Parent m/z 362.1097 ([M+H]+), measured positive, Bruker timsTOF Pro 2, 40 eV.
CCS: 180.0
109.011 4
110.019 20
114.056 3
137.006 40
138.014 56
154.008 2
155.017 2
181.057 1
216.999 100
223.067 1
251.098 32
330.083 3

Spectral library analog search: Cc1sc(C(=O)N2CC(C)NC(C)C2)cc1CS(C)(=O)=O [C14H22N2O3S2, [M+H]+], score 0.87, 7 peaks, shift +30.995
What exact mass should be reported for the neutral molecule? 361.1018
Formulas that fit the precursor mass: C15H23NO5S2 (+1.8 ppm), C12H19ClF3N3O4 (+2.2 ppm), C12H16FN5O7 (-2.6 ppm), C13H26ClFNO3PS (-5.4 ppm), C13H14F3N5O4 (+7.3 ppm); 97 CHNOPSFCl formulas within 10 ppm
Which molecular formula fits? C15H23NO5S2
Any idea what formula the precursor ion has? C15H24NO5S2+
Assign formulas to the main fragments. 216.999 C8H9O3S2+, 138.014 C7H6OS+, 137.006 C7H5OS+, 110.019 C6H6S+, 109.011 C6H5S+
Elucidated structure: C(=O)(c1cc(CS(C)(=O)=O)c(C)s1)N1CCOCC1CCOC
